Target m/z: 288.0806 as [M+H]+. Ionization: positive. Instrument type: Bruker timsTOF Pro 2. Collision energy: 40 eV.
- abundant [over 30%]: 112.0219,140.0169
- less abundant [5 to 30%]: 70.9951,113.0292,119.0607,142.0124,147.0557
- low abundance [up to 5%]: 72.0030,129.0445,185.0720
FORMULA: C14H13N3O2S
SMILES: C1(=O)CN(C(=O)c2sc(C)nc2C)c2ccccc2N1
NAME: 4-(2,4-dimethyl-1,3-thiazole-5-carbonyl)-1,2,3,4-tetrahydroquinoxalin-2-one
